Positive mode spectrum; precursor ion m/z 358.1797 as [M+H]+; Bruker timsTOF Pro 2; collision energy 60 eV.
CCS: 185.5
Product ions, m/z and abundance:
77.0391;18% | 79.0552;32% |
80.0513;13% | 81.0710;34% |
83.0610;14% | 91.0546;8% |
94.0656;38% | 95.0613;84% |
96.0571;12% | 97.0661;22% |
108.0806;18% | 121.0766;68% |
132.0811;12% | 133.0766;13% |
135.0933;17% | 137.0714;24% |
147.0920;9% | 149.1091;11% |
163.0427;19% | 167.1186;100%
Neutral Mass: 357.1722
Fragments: 167.1186 C9H15N2O+; 121.0766 C7H9N2+; 95.0613 C5H7N2+; 94.0656 C6H8N+; 81.0710 C6H9+
Formula: C16H27N3O4S
Rdbe: 5
Groups: sulfonamide; pyrazole
Smiles: Cn1nccc1C1OCCCC1CNS(=O)(=O)CC1CCOCC1
